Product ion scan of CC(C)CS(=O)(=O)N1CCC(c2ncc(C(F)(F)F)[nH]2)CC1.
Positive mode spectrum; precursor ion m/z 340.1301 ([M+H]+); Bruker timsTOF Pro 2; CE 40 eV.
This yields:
MZ         I(rel)     ion
82.066     23         C5H8N+
83.074     3          C5H9N+
112.022    60
137.033    11         C4H4F3N2+
148.998    3
163.049    18         C6H6F3N2+
169.005    5
177.065    5          C7H8F3N2+
180.094    3
183.074    7
200.100    9
203.080    40
218.091    46         C9H11F3N3+
220.106    100        C9H13F3N3+
320.125    3          C13H20F2N3O2S+
340.130    6          C13H21F3N3O2S+
CCS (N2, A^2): 172.0
